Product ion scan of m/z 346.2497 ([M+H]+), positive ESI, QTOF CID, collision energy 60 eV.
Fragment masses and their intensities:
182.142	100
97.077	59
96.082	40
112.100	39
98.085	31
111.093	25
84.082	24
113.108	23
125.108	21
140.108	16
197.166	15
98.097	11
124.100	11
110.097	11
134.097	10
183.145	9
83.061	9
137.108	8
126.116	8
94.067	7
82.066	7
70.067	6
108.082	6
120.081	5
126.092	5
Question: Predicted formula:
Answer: C20H31N3O2
Question: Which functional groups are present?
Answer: amide, tertiary amine, benzene ring, piperazine
Question: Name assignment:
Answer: N-(3-ethylphenyl)-2-[(2R)-2-methyl-4-(oxan-4-yl)piperazin-1-yl]acetamide
Question: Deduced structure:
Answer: CCc1cccc(NC(=O)CN2CCN(C3CCOCC3)CC2C)c1
